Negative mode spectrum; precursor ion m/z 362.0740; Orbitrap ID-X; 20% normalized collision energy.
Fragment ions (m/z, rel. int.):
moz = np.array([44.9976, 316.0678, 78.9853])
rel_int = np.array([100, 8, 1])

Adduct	[M+HCOO]-
Candidate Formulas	C11H13F2N5O2S (0.0 ppm), C13H19NO4S2 (+0.8 ppm), C8H11F4N5O4 (+3.4 ppm); 28 CHNOPSFCl formulas within 5 ppm
Formula	C13H19NO4S2
Fragments	316.0678 C13H18NO4S2-
Neutral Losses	CH2O2 (formic acid from the adduct) to 316.0678
Smiles	Cc1cccc(CS(=O)(=O)N2CCC(S(C)(=O)=O)C2)c1
Name	1-((3-methylbenzyl)sulfonyl)-3-(methylsulfonyl)pyrrolidine
